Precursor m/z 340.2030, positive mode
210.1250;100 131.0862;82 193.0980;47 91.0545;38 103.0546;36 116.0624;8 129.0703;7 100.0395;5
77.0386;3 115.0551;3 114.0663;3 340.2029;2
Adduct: [M+H]+
Candidate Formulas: C17H26FN3O3 (-0.3 ppm), C20H25N3O2 (+3.1 ppm), C10H29N9S2 (-8.9 ppm); 27 CHNOPSFCl formulas within 10 ppm
Formula: C20H25N3O2
Diagnostic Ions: 77.0386 = phenyl
Smiles: O=C(CCc1nnc(C2CCCC2)o1)NC1(c2ccccc2)CCC1
Name: 3-(5-cyclopentyl-1,3,4-oxadiazol-2-yl)-N-(1-phenylcyclobutyl)propanamide
Instrument: Bruker timsTOF Pro 2
Collision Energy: stepped 20/40/60 eV
Ccs: 190.8
